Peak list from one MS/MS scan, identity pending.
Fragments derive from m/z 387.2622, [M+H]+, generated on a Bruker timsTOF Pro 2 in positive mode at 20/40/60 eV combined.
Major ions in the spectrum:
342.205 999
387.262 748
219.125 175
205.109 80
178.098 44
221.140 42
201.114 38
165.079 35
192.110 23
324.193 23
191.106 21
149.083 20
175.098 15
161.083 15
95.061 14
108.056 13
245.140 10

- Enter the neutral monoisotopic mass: 386.2543
- The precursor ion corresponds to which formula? C19H31N8O+
- Major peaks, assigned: 342.205 C17H24N7O+, 221.140 C11H17N4O+, 219.125 C11H15N4O+, 205.109 C10H13N4O+, 178.098 C9H12N3O+
- Label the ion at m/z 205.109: C10H13N4O+
- Neutral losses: C2H7N (dimethylamine or ethylamine) to 342.205
- Best-fit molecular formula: C19H30N8O
- Ring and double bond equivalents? 9
- Structural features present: alcohol, tertiary amine, aniline nitrogen, piperazine, pyrrolidine, pyrazole, pyrimidine
- Any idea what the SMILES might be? CN(C)CC1CC(O)CN1c1cc(N2CCN(c3cnn(C)c3)CC2)ncn1
